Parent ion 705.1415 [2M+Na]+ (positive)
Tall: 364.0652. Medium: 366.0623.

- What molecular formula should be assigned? C15H19NO4S2
- Assign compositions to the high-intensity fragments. 364.0652 C15H19NNaO4S2+
- RDBE: 7
- Which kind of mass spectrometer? Bruker timsTOF Pro 2
- Energy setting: stepped 20/40/60 eV
- Collision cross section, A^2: 250.1
